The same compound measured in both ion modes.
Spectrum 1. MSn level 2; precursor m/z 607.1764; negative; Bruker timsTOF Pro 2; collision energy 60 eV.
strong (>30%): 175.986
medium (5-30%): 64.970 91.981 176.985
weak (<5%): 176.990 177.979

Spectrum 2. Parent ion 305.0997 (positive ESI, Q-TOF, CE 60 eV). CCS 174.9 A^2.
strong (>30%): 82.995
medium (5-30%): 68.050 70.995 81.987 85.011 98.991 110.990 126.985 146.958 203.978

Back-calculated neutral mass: 304.0918 from 607.1764 as [2M-H]-; 304.0924 from 305.0997 as [M+H]+.
1. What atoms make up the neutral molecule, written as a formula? C12H20N2O3S2
2. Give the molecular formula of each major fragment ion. from the [2M-H]- precursor, 175.986 C5H6NO2S2-, 91.981 CH2NO2S-, 64.970 HO2S-
3. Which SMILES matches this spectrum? CNS(=O)(=O)c1csc(C(=O)NC(C)C(C)(C)C)c1
